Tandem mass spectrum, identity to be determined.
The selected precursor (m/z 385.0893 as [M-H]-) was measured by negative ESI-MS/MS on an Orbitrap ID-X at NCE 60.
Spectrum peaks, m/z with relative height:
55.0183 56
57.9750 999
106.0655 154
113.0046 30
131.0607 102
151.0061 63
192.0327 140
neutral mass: 386.0968
precursor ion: C19H18ClN4OS-
fragments: 192.0327 C9H7ClN3-, 55.0183 C3H3O-
formula: C19H19ClN4OS
rdbe: 12
groups: amide; thioether; benzene ring; aryl chloride
smiles: Cc1ccc(NC(=O)C(C)Sc2nnc(C)n2-c2cccc(Cl)c2)cc1
